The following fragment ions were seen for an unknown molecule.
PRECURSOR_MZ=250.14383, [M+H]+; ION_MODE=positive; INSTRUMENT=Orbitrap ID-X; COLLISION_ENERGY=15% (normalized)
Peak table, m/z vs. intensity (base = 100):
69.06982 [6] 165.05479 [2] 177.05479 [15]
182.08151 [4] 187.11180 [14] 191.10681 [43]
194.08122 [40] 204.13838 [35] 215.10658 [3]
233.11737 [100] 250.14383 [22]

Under [M+H]+, neutral M equals 250.14383 - 1.0073 = 249.1366 Da.
We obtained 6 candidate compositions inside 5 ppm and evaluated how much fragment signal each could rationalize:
C14H19NO3 +0.2 ppm, 99%
C12H21F2NS +1.1 ppm, 64%
C9H20ClN5O +3.7 ppm, 19%
Fragment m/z 191.10681 (C12H15O2+) is derivable from C14H19NO3 only; C12H21F2NS lacks the atoms for it.
Fragments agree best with C14H19NO3, which has 6 rings plus double bonds and a +0.2 ppm error.
Subformula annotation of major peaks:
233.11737 C14H17O3+, loss of ammonia (H3N)
215.10658 C14H15O2+, loss of H5NO
204.13838 C13H18NO+, loss of formic acid (or H2O + CO) (CH2O2)
194.08122 C10H12NO3+, loss of butene (C4H8)
191.10681 C12H15O2+, loss of C2H5NO
187.11180 C13H15O+, loss of CH5NO2
182.08151 C9H12NO3+, loss of isoprene (C5H8)
177.05479 C10H9O3+, loss of C4H11N
69.06982 C5H9+, loss of C9H11NO3; prenyl cation
Product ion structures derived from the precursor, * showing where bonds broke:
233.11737 *C(Cc1ccc(O)c(CC=C(C)C)c1)C(=O)O
204.13838 *C(N)Cc1ccc(O)c(CC=C(C)C)c1
194.08122 *Cc1cc(CC(N)C(=O)O)ccc1O
187.11180 *C(*)Cc1ccc(O)c(CC=C(C)C)c1
Identified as 3-dimethylallyl-l-tyrosine (C14H19NO3); SMILES: C(C)(C)=CCc1cc(CC(N)C(=O)O)ccc1O
